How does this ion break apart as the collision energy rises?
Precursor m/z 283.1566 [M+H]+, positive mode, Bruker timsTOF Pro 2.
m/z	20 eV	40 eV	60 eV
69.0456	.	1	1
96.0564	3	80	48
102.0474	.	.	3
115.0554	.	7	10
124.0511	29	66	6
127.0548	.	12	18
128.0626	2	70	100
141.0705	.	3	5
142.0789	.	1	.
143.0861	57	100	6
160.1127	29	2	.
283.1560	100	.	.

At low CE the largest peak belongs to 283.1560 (C16H19N4O+); by high CE, 128.0626 (C10H8+) is largest.
Fragments: 160.1127 C11H14N+, 143.0861 C11H11+, 128.0626 C10H8+, 127.0548 C10H7+, 124.0511 C5H6N3O+, 96.0564 C4H6N3+
Formula: C16H18N4O
Smiles: [nH]1cnnc1CCC(=O)N1CC2CCC1c1ccccc12
